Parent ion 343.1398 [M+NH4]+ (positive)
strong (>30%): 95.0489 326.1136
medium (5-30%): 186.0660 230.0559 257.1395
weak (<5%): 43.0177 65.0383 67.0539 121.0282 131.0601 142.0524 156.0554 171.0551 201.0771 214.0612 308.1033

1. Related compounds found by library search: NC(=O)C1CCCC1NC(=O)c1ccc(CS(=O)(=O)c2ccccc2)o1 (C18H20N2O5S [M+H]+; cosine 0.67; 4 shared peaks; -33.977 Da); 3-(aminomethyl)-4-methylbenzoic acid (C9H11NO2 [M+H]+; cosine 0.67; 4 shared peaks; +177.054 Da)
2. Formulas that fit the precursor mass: C9H16F5N3O4 (-0.4 ppm), C17H15N3O4 (-0.9 ppm), C12H16ClN7O2 (+1.8 ppm), C17H21ClFNS (-2.3 ppm), C10H12FN9O3 (+3.9 ppm); 29 CHNOPSFCl formulas within 5 ppm
3. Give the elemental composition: C17H15N3O4
4. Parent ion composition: C17H19N4O4+
5. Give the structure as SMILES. Cc1ccc(CC(=O)Nc2cccc(-n3ccc(C(=O)O)n3)c2)o1
6. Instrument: Orbitrap ID-X
7. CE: merged NCE 15/20/60
